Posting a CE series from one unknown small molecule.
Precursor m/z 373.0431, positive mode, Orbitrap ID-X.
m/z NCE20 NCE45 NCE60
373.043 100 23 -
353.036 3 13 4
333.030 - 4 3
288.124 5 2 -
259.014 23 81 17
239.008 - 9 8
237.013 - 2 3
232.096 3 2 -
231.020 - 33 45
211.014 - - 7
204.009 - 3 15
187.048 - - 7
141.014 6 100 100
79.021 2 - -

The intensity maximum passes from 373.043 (C16H10F5N2OS+) at low energy to 141.014 (C7H3F2O+) at high energy.
Adduct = [M+H]+
Fragments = 353.036 C16H9F4N2OS+, 259.014 C13H5F2N2S+, 231.020 C9H6F3N2S+, 141.014 C7H3F2O+
Formula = C16H9F5N2OS
Name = [3-amino-4-methyl-6-(trifluoromethyl)thieno[2,3-b]pyridin-2-yl](2,4-difluorophenyl)methanone
Smiles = Cc1cc(C(F)(F)F)nc2sc(C(=O)c3ccc(F)cc3F)c(N)c12
